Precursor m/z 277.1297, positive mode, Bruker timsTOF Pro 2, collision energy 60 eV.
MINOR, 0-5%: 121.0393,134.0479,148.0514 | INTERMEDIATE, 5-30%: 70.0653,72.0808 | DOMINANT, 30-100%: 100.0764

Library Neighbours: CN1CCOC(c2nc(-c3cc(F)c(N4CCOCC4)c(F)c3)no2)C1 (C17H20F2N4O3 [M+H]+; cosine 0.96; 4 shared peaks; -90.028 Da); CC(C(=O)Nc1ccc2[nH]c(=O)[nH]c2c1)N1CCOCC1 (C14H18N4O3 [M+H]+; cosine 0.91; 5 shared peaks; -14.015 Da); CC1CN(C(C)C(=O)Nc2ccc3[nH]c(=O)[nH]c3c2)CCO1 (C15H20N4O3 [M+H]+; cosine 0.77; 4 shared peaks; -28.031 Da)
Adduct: [M+H]+
Neutral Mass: 276.1222
Candidate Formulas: C13H16N4O3 (+0.7 ppm), C11H18F2N4S (+1.4 ppm), C9H20F3N2O2P (+3.5 ppm), C8H17ClN8O (+3.8 ppm), C11H15F3N4O (+9.5 ppm); 17 CHNOPSFCl formulas within 10 ppm
Formula: C13H16N4O3
Fragments: 100.0764 C5H10NO+, 72.0808 C4H10N+, 70.0653 C4H8N+
Rdbe: 8
Smiles: C1CN(CC(=O)Nc2ccc3[nH]c(=O)[nH]c3c2)CCO1
